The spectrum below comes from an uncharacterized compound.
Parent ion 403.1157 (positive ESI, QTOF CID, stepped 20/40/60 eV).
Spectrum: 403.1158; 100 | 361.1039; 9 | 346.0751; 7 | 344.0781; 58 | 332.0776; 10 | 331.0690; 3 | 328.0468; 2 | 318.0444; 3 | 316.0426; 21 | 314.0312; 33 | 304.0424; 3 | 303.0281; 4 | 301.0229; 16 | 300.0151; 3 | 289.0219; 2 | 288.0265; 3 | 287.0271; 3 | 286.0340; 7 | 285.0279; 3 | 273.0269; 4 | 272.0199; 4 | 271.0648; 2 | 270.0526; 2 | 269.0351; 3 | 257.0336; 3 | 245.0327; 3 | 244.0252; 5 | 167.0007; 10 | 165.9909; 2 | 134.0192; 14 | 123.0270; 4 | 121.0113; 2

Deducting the [M+H]+ adduct from the precursor gives 403.1157 - 1.0073 = 402.1084 Da.
Even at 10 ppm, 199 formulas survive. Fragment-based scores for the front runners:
C13H20ClN8O3P -0.1 ppm, 53%
C13H28ClN4O2PS2 +1.1 ppm, 58%
C11H16FN10O4P +1.6 ppm, 56%
C20H14N6O4 +1.9 ppm, 74%
C20H22N2O3S2 +3.1 ppm, 75%
Given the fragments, C20H22N2O3S2 is the most plausible formula (+3.1 ppm; RDBE 11).
Key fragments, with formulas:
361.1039 C18H21N2O2S2+, loss of ketene (C2H2O)
344.0781 C18H18NO2S2+, loss of C2H5NO
332.0776 C17H18NO2S2+, loss of C3H5NO
314.0312 C16H12NO2S2+, loss of C4H11NO
301.0229 C15H11NO2S2+, loss of C5H12NO
286.0340 C15H12NOS2+, loss of C5H11NO2
244.0252 C13H10NS2+, loss of C7H13NO3
All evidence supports C20H22N2O3S2 with the connectivity C(CNC(C)=O)c1ccc(-c2csc(-c3ccc(OCC)c(OC)c3)n2)s1.
